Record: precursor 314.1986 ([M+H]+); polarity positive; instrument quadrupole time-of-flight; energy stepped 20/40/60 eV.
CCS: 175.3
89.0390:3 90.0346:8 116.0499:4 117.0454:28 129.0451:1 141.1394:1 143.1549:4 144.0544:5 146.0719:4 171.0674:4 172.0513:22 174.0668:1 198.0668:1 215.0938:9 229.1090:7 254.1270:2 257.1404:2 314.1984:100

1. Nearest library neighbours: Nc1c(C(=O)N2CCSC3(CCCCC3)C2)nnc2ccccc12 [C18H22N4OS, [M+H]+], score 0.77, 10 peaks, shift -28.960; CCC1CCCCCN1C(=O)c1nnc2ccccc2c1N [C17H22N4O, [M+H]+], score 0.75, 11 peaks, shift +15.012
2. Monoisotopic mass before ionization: 313.1903
3. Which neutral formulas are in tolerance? C16H28ClN3O (-2.4 ppm), C17H23N5O (+3.4 ppm), C13H28FNO6 (+4.0 ppm), C16H27NO5 (+7.7 ppm); 15 CHNOPSFCl formulas within 10 ppm
4. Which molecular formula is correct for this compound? C17H23N5O
5. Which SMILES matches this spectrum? O=C(c1nnc2ccccc2c1N)N1CCN(C)CC1C(C)C
